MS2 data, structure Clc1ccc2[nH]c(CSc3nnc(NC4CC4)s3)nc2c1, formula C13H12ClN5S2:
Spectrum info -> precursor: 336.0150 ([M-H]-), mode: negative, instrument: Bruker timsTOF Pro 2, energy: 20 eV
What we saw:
[89.9482,24%]  [143.9824,7%][C4H4N2S2-]  [172.0012,100%][C5H6N3S2-]  [221.9908,3%]  [336.0160,18%][C13H11ClN5S2-]
Collision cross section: 169.4
